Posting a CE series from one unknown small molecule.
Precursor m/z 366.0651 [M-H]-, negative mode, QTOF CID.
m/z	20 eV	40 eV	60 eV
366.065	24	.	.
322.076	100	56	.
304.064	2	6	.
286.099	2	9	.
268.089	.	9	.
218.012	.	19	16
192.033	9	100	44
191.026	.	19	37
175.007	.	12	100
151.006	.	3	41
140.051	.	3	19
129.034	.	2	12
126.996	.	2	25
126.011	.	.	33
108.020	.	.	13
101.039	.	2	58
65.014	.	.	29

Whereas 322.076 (C18H13ClN3O-) is the most intense fragment under gentle conditions, 175.007 (C9H4ClN2-) prevails under harsh ones.
1. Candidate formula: C19H14ClN3O3
2. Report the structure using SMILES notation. O=C1OC(C(=O)Nc2ccnn2-c2ccc(Cl)cc2)Cc2ccccc21
